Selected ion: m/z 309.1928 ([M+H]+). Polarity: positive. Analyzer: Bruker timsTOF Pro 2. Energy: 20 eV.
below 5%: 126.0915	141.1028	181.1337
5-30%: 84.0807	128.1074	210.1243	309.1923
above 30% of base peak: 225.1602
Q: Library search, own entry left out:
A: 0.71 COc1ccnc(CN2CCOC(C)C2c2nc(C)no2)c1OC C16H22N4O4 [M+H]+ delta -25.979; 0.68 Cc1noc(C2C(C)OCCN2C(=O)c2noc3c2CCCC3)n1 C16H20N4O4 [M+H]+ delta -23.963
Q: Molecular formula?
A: C15H24N4O3
Q: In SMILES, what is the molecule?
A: Cc1nc(CN(CC(=O)N2CCCC2)CC2CCCO2)no1
